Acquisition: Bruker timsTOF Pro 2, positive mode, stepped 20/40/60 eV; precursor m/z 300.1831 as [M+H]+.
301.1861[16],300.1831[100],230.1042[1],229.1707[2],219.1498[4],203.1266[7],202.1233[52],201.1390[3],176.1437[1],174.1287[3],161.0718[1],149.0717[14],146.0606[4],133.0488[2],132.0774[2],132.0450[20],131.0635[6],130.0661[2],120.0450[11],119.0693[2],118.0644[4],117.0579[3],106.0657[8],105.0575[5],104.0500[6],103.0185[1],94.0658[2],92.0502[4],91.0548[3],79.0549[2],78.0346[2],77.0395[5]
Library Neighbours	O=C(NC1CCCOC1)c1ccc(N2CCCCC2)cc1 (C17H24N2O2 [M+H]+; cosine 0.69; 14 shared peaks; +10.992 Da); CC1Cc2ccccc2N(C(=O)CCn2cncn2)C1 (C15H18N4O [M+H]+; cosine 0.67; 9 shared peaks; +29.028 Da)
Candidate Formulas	C16H21N5O (+4.1 ppm), C12H27ClFN3O2 (-5.9 ppm), C13H25N5OS (-7.2 ppm); 15 CHNOPSFCl formulas within 10 ppm
Formula	C16H21N5O
Fragments	202.1233 C13H16NO+; 149.0717 C8H9N2O+; 132.0450 C8H6NO+; 120.0450 C7H6NO+; 106.0657 C7H8N+
Name	4-(azepan-1-yl)-N-[(1H-1,2,3-triazol-4-yl)methyl]benzamide
Smiles	O=C(NCc1c[nH]nn1)c1ccc(N2CCCCCC2)cc1
